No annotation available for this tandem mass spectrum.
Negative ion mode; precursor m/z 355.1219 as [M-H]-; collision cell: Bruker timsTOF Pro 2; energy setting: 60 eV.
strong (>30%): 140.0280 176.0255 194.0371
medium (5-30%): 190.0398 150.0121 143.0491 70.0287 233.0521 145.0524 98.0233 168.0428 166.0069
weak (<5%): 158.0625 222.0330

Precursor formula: C20H20ClN2O2-
From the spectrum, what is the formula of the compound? C20H21ClN2O2
IHD? 11
Functional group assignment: amide; lactam; benzene ring; aryl chloride
Which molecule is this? N-(3-chloro-2-methylphenyl)-5-oxo-1-(2-phenylethyl)pyrrolidine-3-carboxamide
Assigned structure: Cc1c(Cl)cccc1NC(=O)C1CC(=O)N(CCc2ccccc2)C1
